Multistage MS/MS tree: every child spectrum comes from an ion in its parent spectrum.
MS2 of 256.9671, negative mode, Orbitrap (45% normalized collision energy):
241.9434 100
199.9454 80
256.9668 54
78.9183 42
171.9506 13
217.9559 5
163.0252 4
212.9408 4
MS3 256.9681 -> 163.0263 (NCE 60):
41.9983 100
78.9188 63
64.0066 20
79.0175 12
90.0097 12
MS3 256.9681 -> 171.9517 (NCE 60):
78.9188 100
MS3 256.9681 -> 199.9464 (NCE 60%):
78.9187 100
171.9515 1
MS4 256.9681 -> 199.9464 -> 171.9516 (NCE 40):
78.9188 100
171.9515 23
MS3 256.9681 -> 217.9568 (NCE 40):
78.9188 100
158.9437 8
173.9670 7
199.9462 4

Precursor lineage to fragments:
C7H6BrN4O2- -(CH3Br)-> C6H3N4O2-
C7H6BrN4O2- -(C2HN)-> C5H5BrN3O2-
Question: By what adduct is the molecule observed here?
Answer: [M-H]-
Question: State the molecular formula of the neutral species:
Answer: C7H7BrN4O2
Question: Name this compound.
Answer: 8-Bromotheophylline
Question: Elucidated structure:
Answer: Cn1c(=O)c2[nH]c(Br)nc2n(C)c1=O
